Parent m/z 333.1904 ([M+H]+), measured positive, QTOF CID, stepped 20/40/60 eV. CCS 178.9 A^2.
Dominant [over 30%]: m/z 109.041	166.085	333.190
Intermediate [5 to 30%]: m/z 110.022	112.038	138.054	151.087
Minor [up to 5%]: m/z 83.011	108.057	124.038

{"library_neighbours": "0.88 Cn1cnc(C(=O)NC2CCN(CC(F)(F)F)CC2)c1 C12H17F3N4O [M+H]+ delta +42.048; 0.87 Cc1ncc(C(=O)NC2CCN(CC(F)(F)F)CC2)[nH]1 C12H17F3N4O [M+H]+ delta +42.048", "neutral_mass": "332.1824", "formula": "C15H23F3N4O", "precursor_ion": "C15H24F3N4O+", "smiles": "Cc1cc(C(=O)NC2CCCN(CC(F)(F)F)C2)nn1C(C)C"}
